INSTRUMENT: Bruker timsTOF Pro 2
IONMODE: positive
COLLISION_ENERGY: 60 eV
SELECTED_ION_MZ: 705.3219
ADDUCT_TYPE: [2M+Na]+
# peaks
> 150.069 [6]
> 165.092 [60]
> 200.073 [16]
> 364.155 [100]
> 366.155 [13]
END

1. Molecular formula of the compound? C17H27NO4S
2. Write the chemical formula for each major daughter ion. 364.155 C17H27NNaO4S+, 200.073 C7H15NNaO2S+, 165.092 C10H13O2+, 150.069 C9H10O2+
3. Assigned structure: COc1ccc(OC)c(C(C)NS(=O)(=O)CC2CCCCC2)c1
